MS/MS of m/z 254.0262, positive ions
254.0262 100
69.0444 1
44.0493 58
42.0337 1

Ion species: [M+H]+. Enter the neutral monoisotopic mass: 253.0189. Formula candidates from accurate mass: C9H8ClN5S (+0.1 ppm), C11H5F2NO4 (+1.0 ppm), C8H6F3NO5 (-3.5 ppm), C6H6ClF2N5O2 (+4.4 ppm); 12 CHNOPSFCl formulas within 5 ppm. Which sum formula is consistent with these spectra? C9H8ClN5S. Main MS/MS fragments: 44.0493 C2H6N+. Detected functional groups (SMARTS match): aniline nitrogen; guanidine; benzene ring; aryl chloride. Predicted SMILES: C1CN=C(Nc2c(Cl)ccc3nsnc23)N1. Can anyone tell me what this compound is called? tizanidine. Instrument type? Orbitrap ID-X. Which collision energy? stepped or merged NCE 20/45/60.
